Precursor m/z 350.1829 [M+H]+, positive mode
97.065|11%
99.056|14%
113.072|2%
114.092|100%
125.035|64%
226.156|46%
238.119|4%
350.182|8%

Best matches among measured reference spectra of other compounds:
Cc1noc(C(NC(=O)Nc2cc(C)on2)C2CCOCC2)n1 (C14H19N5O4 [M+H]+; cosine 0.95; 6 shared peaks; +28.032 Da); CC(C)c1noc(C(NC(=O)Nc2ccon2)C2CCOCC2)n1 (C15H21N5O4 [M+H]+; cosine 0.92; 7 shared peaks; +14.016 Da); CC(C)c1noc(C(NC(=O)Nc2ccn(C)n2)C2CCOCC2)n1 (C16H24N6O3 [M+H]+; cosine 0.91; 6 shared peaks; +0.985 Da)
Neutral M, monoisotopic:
349.1750
Possible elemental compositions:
C16H29ClFN3S (+0.4 ppm), C13H24FN5O5 (-1.5 ppm), C16H23N5O4 (+1.8 ppm), C14H28N3O5P (-3.0 ppm), C15H26F2N3O2P (+7.3 ppm); 33 CHNOPSFCl formulas within 10 ppm
Elemental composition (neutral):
C16H23N5O4
Write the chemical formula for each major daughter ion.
238.119 C11H16N3O3+; 226.156 C11H20N3O2+; 125.035 C5H5N2O2+; 114.092 C6H12NO+; 99.056 C4H7N2O+; 97.065 C6H9O+
SMILES:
Cc1cc(NC(=O)NC(c2nc(C(C)C)no2)C2CCOCC2)no1
Which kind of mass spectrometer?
Bruker timsTOF Pro 2
Which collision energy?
20 eV
CCS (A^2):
185.1
